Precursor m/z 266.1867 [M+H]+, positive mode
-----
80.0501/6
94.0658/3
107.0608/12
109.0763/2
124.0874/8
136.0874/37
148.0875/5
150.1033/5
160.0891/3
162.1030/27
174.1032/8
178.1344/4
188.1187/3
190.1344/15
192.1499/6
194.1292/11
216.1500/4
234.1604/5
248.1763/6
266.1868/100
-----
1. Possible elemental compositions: C14H23N3O2 (+1.5 ppm), C11H24FN3O3 (-2.8 ppm), C13H28ClNO2 (-5.4 ppm); 7 CHNOPSFCl formulas within 10 ppm
2. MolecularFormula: C14H23N3O2
3. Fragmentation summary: 190.1344 C11H16N3+; 162.1030 C9H12N3+; 136.0874 C7H10N3+
4. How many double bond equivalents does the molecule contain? 5
5. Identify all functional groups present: methoxy, morpholine, pyrimidine
6. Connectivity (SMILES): COCC1CN(c2ncc(C)c(C)n2)CC(C)(C)O1
7. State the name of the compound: 4-(4,5-dimethylpyrimidin-2-yl)-6-(methoxymethyl)-2,2-dimethylmorpholine
8. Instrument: Bruker timsTOF Pro 2
9. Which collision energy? 20/40/60 eV combined
10. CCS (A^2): 162.7
